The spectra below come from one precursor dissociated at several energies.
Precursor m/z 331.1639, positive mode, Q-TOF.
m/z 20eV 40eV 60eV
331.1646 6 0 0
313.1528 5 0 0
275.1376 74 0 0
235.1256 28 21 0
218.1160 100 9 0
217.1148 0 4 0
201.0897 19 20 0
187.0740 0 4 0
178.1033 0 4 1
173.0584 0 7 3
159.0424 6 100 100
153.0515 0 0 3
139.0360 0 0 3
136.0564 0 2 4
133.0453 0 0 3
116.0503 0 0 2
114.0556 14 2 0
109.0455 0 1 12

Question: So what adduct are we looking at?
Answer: [M+H]+
Question: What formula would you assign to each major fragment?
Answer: 275.1376 C13H18F3N2O+; 218.1160 C11H15F3N+; 201.0897 C11H12F3+; 114.0556 C5H8NO2+
Question: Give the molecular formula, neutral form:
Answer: C16H21F3N2O2
Question: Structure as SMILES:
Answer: CCC(=O)NCC(=O)NCC(C)(C)c1cccc(C(F)(F)F)c1
Question: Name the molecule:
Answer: N-[({2-methyl-2-[3-(trifluoromethyl)phenyl]propyl}carbamoyl)methyl]propanamide
